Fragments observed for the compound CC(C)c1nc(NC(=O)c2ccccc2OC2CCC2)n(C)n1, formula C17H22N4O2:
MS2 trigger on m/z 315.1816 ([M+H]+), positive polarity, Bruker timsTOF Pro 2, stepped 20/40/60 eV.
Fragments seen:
Peak m/z | RA | Ion
91.055 | 10 | C7H7+
93.034 | 6 | C6H5O+
107.050 | 3 | C7H7O+
119.086 | 2 | C9H11+
121.029 | 60 | C7H5O2+
125.083 | 2 | C5H9N4+
126.090 | 3 | 
131.050 | 4 | C9H7O+
133.029 | 7 | C8H5O2+
141.114 | 28 | C6H13N4+
147.081 | 10 | C10H11O+
151.062 | 7 | C6H7N4O+
152.069 | 5 | 
167.094 | 61 | C7H11N4O+
175.076 | 19 | C11H11O2+
195.161 | 20 | 
243.125 | 3 | C13H15N4O+
261.136 | 12 | C13H17N4O2+
273.136 | 7 | C14H17N4O2+
315.182 | 100 | C17H23N4O2+
CCS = 177.1
